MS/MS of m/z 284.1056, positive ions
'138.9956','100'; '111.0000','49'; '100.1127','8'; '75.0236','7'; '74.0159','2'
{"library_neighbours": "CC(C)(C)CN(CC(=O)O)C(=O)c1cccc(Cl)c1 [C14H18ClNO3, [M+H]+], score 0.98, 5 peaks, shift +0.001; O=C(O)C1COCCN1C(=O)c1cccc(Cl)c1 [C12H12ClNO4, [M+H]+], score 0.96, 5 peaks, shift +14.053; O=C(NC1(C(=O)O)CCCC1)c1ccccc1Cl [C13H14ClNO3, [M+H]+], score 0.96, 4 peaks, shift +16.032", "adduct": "[M+H]+", "formula": "C14H18ClNO3", "groups": "carboxylic acid, amide, benzene ring, aryl chloride", "smiles": "CC(C)(C)CN(CC(=O)O)C(=O)c1ccc(Cl)cc1", "name": "2-[1-(4-chlorophenyl)-N-(2,2-dimethylpropyl)formamido]acetic acid", "instrument": "Bruker timsTOF Pro 2", "collision_energy": "stepped 20/40/60 eV", "ccs": "165.2"}
